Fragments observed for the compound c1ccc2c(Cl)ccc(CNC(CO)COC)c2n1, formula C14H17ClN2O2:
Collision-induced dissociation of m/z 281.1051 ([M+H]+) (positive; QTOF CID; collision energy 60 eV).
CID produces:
strong (>30%): 141.0577 [C10H7N+]
medium (5-30%): 114.0469 140.0502 [C10H6N+] 176.0269 [C10H7ClN+]
weak (<5%): 113.0391 [C9H5+] 150.0111
